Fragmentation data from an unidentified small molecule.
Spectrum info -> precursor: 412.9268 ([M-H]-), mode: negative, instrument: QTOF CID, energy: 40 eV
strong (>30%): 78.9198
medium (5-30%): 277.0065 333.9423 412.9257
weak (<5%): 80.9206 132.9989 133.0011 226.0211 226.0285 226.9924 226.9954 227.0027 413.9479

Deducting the [M-H]- adduct from the precursor gives 412.9268 + 1.0073 = 413.9341 Da.
Elemental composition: C14H11BrN2O4S2, -0.7 ppm, RDBE 10.
Fragment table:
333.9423 C13H7BrN2O2S-, loss of CH3O2S
132.9989 C7H3NS-, loss of C7H7BrNO4S
78.9198 Br-, loss of C14H10N2O4S2; bromide
Portions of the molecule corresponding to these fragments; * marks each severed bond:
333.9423 *c1ccc2nc(NC(=O)c3oc(Br)cc3C)sc2c1
132.9989 *c1ccc2nc(*)sc2c1
Compound: Cc1cc(Br)oc1C(=O)Nc1nc2ccc(S(C)(=O)=O)cc2s1; Formula: C14H11BrN2O4S2
